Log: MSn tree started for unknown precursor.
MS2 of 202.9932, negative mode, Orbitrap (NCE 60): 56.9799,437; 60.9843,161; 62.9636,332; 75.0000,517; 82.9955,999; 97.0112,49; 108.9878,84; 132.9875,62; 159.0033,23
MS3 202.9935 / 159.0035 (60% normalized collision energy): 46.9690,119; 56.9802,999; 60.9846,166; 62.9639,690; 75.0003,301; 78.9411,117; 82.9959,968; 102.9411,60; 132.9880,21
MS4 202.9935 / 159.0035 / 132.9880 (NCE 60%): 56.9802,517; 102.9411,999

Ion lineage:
C7H8O3PS-, minus CO2 gives C6H8OPS-, minus C2H2 gives C4H6OPS-
Adduct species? [M-H]-
Which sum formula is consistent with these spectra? C7H9O3PS
In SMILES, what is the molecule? CP(C)(=O)c1csc(C(=O)O)c1
